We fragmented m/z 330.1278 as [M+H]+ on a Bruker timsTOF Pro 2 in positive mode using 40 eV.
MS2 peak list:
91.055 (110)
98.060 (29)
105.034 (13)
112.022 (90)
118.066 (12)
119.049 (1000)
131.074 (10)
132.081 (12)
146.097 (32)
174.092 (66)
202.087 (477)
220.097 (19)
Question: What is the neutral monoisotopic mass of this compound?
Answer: 329.1198
Question: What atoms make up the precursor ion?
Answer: C17H20N3O2S+
Question: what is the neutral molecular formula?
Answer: C17H19N3O2S
Question: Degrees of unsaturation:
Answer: 10
Question: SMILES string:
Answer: Cc1csc(CNC(=O)c2cccc(CN3CCCC3=O)c2)n1
